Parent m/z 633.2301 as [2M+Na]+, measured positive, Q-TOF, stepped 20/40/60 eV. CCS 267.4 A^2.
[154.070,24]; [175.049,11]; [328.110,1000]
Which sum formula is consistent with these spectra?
C15H19N3O2S
